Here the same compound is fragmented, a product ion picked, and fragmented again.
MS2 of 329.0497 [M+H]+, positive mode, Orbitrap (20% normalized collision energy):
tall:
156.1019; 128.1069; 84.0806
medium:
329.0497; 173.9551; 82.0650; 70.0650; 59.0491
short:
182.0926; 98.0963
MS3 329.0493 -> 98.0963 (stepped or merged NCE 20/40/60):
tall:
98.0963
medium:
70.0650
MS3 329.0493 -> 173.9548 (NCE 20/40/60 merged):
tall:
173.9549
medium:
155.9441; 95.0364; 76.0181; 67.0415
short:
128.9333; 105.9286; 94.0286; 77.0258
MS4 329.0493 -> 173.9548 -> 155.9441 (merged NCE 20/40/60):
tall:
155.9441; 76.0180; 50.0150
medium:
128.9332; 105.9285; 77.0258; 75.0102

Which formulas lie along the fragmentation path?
C13H18BrN2O3+ -(C7H6BrNO3)-> C6H12N+
C13H18BrN2O3+ -(C8H13NO2)-> C5H5BrNO+ -(H2O)-> C5H3BrN+
Best-fit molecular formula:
C13H17BrN2O3
In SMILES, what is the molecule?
CCOCC(=O)N1CCC(Oc2ncccc2Br)C1
